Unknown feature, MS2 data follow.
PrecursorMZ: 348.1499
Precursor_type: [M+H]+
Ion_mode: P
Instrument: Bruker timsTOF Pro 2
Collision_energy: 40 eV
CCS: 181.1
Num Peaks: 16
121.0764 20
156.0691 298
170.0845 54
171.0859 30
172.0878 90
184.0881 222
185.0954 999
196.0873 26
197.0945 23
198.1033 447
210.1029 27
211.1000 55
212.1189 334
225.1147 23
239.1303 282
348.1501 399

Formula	C16H21N5O2S
Smiles	CN(C)S(=O)(=O)N1CCN(c2ccnc(-c3ccccc3)n2)CC1
